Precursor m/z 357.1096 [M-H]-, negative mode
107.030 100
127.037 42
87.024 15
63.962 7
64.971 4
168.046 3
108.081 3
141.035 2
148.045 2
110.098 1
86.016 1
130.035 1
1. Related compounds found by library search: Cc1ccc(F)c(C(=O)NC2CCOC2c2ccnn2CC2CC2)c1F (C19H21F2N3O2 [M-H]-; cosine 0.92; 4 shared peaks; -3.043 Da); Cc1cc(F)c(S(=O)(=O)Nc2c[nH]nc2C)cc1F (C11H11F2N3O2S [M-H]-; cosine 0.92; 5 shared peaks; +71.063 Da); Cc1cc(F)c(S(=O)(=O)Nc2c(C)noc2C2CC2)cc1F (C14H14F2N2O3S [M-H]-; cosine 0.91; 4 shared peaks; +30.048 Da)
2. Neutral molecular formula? C16H20F2N2O3S
3. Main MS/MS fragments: 127.037 C7H5F2-; 107.030 C7H4F-; 87.024 C7H3-
4. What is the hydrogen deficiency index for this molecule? 7
5. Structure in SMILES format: O=C(c1ccc(C(F)F)cc1)N1CC(S(=O)(=O)NC2CCCC2)C1
6. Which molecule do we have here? N-cyclopentyl-1-[4-(difluoromethyl)benzoyl]azetidine-3-sulfonamide
7. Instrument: Bruker timsTOF Pro 2
8. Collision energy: 60 eV
9. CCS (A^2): 187.1
